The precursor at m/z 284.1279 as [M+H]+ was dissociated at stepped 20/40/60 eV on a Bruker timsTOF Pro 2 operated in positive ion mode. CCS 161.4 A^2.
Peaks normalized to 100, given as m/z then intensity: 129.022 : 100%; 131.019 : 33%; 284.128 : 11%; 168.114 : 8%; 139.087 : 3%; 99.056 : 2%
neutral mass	283.1200
precursor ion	C12H19ClN5O+
fragments	168.114 C8H14N3O+; 139.087 C7H11N2O+; 129.022 C5H6ClN2+
formula	C12H18ClN5O
rdbe	6
groups	tertiary amine, urea, piperidine, pyrazole, aryl chloride
smiles	CN1C(=O)NC2CN(Cc3c(Cl)cnn3C)CCC21
